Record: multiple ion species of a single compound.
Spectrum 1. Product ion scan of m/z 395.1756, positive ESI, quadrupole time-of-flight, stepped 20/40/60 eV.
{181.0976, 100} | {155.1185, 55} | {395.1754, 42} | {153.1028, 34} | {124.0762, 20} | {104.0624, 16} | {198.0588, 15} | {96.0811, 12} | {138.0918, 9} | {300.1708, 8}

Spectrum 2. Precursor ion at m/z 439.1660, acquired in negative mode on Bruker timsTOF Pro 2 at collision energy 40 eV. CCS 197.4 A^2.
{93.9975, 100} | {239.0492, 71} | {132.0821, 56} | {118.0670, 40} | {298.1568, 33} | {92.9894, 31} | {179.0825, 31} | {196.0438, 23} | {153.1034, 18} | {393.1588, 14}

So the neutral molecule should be 394.1683 from 395.1756 as [M+H]+, 394.1678 from 439.1660 as [M+HCOO]-.
1. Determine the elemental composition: C18H26N4O4S
2. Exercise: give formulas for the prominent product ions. from the [M+HCOO]- precursor, 298.1568 C17H20N3O2-, 239.0492 C10H11N2O3S-, 132.0821 C9H10N-, 118.0670 C8H8N-, 93.9975 CH4NO2S-
3. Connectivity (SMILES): CNS(=O)(=O)Cc1ccc(CNC(=O)N2CCCC3C(=O)N(C)CC32)cc1
